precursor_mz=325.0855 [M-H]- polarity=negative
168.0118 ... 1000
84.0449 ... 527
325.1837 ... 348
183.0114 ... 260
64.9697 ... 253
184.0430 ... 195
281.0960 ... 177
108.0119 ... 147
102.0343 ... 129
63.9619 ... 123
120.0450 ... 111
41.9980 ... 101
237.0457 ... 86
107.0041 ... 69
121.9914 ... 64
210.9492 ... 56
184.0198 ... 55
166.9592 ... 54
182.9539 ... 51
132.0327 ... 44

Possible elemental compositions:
C12H20F2N2O2S2 (-2.0 ppm), C14H18N2O5S (-2.7 ppm), C8H17F3N2O8 (-2.8 ppm), C12H12F2N6O3 (-3.4 ppm), C20H16F2S (-4.0 ppm); 38 CHNOPSFCl formulas within 5 ppm
Neutral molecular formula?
C14H18N2O5S
Instrument:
Orbitrap ID-X
Energy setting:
45% (normalized)
